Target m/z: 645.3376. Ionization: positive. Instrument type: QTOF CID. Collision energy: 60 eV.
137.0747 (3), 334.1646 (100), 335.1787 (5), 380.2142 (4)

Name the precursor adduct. [2M+Na]+
What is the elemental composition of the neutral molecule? C17H21N5O
Precursor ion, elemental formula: C34H42N10NaO2+
What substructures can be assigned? amide, benzene ring, imidazole, pyrazole
In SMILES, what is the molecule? CCn1c(NC(=O)c2c(C)nn(C)c2C)nc2cc(C)ccc21
